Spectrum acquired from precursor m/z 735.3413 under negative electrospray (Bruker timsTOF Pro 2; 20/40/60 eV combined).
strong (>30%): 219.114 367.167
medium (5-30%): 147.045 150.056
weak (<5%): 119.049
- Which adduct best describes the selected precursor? [2M-H]-
- Write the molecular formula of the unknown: C21H24N2O4
- Which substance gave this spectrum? 3-(2-hydroxyphenyl)-N-[2-methyl-3-(morpholine-4-carbonyl)phenyl]propanamide
- Compound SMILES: Cc1c(NC(=O)CCc2ccccc2O)cccc1C(=O)N1CCOCC1
